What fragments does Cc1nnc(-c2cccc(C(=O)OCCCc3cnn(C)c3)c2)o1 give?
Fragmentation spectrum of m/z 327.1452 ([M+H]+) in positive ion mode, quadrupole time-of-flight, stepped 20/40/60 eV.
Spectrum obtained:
"327.1458","100" / "205.0618","2" /
"187.0511","29" / "159.0563","3" /
"149.0243","3" / "123.0924","26" /
"118.0295","3" / "95.0611","50" /
"90.0349","3"
